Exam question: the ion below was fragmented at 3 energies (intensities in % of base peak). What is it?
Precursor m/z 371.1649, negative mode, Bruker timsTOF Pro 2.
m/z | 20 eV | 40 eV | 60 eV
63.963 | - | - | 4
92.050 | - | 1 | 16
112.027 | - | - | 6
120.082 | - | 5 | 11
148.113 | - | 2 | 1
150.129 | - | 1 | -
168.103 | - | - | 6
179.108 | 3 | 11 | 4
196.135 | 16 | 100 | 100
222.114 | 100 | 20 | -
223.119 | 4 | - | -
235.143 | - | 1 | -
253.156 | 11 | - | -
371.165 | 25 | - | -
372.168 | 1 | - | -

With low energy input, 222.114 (C12H16NO3-) is the prominent product ion; with high energy input, 196.135 (C11H18NO2-) is.
1. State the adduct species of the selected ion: [M-H]-
2. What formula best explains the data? C17H28N2O5S
3. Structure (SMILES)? CN(C(=O)NC(C(=O)O)C(C1CCC1)C1CCC1)C1CCS(=O)(=O)C1
